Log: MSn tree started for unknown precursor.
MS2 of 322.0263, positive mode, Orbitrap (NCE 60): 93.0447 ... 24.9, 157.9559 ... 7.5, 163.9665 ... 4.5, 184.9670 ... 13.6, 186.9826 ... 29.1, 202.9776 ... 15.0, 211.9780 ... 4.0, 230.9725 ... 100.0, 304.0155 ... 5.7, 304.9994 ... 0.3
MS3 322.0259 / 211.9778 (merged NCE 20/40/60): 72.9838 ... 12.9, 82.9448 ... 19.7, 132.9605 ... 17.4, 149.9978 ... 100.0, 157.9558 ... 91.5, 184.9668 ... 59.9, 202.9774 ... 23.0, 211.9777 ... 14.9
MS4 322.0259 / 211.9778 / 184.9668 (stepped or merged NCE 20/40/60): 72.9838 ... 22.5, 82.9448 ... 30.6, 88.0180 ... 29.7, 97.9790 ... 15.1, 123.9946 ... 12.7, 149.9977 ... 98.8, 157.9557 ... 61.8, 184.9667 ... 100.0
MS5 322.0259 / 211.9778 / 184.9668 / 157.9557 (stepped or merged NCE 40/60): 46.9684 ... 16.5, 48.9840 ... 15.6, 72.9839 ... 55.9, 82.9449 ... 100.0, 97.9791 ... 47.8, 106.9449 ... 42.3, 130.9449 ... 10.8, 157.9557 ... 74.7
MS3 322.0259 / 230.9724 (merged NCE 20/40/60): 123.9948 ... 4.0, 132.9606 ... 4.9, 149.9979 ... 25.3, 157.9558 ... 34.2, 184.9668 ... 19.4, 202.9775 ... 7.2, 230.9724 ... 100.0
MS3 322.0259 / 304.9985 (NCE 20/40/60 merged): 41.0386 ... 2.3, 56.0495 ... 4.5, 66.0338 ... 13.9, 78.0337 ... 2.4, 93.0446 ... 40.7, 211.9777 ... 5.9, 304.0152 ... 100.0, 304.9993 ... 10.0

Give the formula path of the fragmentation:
C13H10Cl2N5O+, minus C5H6N2O gives C8H4Cl2N3+, minus CHN gives C7H3Cl2N2+, minus CHN gives C6H2Cl2N+
C13H10Cl2N5O+, minus H3N gives C13H7Cl2N4O+
Identify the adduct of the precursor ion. [M+H]+
Give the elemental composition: C13H9Cl2N5O
Which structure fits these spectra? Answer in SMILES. O=C(NNc1ccccn1)c1cn2cc(Cl)cc(Cl)c2n1
What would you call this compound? 6,8-dichloro-N'-(2-pyridinyl)imidazo[1,2-a]pyridine-2-carbohydrazide
